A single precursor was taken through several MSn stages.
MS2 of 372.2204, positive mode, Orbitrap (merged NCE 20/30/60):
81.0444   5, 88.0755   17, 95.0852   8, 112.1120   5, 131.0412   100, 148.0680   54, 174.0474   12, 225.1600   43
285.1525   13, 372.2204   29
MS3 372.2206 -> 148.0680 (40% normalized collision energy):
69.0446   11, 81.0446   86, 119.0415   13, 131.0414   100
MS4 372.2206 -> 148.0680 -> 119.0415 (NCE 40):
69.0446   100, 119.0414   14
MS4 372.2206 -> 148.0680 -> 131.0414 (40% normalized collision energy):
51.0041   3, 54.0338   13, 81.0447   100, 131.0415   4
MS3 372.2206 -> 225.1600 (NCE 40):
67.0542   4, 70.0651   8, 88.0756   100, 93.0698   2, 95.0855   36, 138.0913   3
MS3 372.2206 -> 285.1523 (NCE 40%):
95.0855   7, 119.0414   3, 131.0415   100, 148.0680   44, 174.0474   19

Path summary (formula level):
C17H28F2N5O2+ -(C12H20N2O2)-> C5H8F2N3+ -(CH3N)-> C4H5F2N2+
C17H28F2N5O2+ -(C12H20N2O2)-> C5H8F2N3+ -(H3N)-> C5H5F2N2+
C17H28F2N5O2+ -(C5H7F2N3)-> C12H21N2O2+
C17H28F2N5O2+ -(C4H9NO)-> C13H19F2N4O+
Q: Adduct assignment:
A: [M+H]+
Q: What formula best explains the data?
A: C17H27F2N5O2
Q: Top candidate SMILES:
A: O=C(NCc1nccn1C(F)F)NCC1(N2CCOCC2)CCCCC1
Q: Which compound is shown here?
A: 3-{[1-(difluoromethyl)-1H-imidazol-2-yl]methyl}-1-{[1-(morpholin-4-yl)cyclohexyl]methyl}urea
